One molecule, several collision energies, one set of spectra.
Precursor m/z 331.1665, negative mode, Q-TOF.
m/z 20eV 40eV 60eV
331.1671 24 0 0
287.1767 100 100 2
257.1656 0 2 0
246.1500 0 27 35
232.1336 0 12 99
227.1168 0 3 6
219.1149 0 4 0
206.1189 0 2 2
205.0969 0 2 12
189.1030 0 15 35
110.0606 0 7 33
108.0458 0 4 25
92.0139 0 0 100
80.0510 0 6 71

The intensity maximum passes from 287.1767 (C17H23N2O2-) at low energy to 92.0139 (C5H2NO-) at high energy.
1. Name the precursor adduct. [M-H]-
2. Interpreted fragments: 287.1767 C17H23N2O2-, 205.0969 C11H13N2O2-, 189.1030 C11H13N2O-, 110.0606 C6H8NO-, 108.0458 C6H6NO-, 92.0139 C5H2NO-, 80.0510 C5H6N-
3. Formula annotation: C18H24N2O4
4. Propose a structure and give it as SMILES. Cn1c(C(=O)O)ccc1C(=O)N1CC2(CCOCC2)C2CCCC21
